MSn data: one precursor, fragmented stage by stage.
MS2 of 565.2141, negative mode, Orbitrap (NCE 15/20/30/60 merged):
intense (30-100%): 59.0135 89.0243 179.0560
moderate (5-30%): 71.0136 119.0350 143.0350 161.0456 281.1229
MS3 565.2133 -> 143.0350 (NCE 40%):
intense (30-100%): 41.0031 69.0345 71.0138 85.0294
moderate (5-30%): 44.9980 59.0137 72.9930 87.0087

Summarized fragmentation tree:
C24H37O15- -(C18H30O11)-> C6H7O4-
1. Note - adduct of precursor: [M+HCOO]-
2. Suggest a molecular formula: C23H36O13
3. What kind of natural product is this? Terpenoids; Monoterpenoids
4. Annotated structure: CC(=O)OCC1(O)C(O)CC2C(COC3OC(CO)C(O)C(O)C3O)=COC(OC(=O)CC(C)C)C21
